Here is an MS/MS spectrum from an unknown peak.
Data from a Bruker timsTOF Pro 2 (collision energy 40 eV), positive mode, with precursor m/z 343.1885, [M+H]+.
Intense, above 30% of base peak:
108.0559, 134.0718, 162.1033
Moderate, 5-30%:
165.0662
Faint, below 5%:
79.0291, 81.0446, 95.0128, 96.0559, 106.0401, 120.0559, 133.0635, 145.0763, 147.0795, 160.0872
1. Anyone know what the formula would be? C17H22N6O2
2. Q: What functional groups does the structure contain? amide; aniline nitrogen; piperidine; pyrimidine
3. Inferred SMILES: CCCn1nc(C(=O)NC2CCN(c3ncccn3)CC2)ccc1=O
